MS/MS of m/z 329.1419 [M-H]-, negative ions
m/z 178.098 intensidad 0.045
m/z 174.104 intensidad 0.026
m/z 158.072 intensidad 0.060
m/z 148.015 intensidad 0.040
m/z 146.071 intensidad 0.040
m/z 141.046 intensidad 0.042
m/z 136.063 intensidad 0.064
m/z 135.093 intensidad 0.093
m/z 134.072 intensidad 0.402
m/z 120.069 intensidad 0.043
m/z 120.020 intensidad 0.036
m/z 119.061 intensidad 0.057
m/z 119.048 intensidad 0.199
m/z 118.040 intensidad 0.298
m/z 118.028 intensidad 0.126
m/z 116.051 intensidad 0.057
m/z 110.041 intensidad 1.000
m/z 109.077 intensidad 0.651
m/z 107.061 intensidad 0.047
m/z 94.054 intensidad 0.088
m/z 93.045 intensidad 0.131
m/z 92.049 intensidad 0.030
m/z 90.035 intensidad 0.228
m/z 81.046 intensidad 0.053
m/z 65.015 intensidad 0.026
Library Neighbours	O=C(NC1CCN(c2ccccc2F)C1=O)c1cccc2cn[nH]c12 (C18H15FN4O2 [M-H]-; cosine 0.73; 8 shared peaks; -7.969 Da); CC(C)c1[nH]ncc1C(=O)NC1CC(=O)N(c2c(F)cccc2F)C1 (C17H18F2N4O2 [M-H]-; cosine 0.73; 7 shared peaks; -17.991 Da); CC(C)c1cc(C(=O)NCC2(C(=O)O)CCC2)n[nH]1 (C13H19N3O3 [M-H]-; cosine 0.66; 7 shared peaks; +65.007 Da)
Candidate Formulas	C17H19FN4O2 (-0.1 ppm), C10H27N4O4PS (+0.3 ppm), C9H23FN6O4S (+1.9 ppm), C16H26O5S (-2.8 ppm); 47 CHNOPSFCl formulas within 10 ppm
Formula	C17H19FN4O2
Precursor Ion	C17H18FN4O2-
Smiles	CC(C)c1cc(C(=O)NC2CCN(c3ccccc3F)C2=O)n[nH]1
Instrument	Bruker timsTOF Pro 2
Collision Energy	60 eV
Ccs	187.6
